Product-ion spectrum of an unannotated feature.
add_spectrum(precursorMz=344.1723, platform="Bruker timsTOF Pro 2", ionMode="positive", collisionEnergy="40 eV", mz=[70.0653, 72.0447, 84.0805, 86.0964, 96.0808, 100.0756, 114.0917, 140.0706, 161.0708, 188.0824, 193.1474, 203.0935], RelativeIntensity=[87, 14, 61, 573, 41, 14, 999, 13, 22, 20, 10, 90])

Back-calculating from [M+H]+, 344.1723 - 1.0073 yields a neutral mass of 343.1650 Da.
Mass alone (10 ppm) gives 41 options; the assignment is C17H21N5O3, error +1.7 ppm, RDBE 10.
Interpreting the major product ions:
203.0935 C10H11N4O+, loss of C7H11NO2
114.0917 C6H12NO+, loss of C11H10N4O2
86.0964 C5H12N+, loss of C12H10N4O3
84.0805 C5H10N+, loss of C12H12N4O3
70.0653 C4H8N+, loss of C13H14N4O3
Cleavage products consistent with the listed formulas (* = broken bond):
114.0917 *C1CN(C)CC(C)O1
86.0964 *CN(C)CC(*)C
84.0805 *CN(C)CC(*)C
70.0653 *C(C)CN(*)C
Taken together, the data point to CC1CN(C)CC(c2nc(-c3cccc(N4CCNC4=O)c3)no2)O1 (C17H21N5O3).
